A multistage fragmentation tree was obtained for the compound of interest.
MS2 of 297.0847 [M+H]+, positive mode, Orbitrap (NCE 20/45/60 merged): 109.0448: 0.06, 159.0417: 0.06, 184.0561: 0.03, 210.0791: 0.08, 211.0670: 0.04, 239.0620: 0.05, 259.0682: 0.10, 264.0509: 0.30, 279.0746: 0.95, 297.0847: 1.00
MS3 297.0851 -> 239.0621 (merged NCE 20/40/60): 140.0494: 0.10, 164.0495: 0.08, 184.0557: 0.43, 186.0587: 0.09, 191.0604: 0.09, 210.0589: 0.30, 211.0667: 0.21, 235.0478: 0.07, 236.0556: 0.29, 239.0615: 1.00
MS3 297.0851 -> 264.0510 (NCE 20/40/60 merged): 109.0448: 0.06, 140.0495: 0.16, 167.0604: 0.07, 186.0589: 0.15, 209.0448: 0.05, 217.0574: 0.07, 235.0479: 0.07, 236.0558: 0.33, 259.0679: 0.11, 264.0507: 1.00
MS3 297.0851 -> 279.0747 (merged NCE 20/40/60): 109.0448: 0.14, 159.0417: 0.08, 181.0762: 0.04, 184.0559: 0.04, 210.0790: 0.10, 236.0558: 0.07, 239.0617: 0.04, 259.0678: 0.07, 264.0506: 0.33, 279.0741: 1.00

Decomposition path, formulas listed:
C14H12F3N2O2+ -(F2H4O)-> C14H8FN2O+
C14H12F3N2O2+ -(CH5O)-> C13H7F3N2O+
C14H12F3N2O2+ -(H2O)-> C14H10F3N2O+
- Predicted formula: C14H11F3N2O2
- What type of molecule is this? Benzenoids > Benzene and substituted derivatives > Trifluoromethylbenzenes
- Output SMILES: Cc1c(Nc2ncccc2C(=O)O)cccc1C(F)(F)F
- Annotated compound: Flunixin
